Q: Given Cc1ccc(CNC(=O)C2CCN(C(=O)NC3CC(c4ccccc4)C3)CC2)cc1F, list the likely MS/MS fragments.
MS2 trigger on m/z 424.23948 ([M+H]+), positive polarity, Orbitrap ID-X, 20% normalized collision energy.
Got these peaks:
> 112.07532 100 "C6H10NO+"
> 131.08520 3 "C10H11+"
> 251.15530 26 "C14H20FN2O+"
> 277.13478 9 "C15H18FN2O2+"
> 295.14540 5 "C18H19N2O2+"
> 424.23938 8 "C25H31FN3O2+"
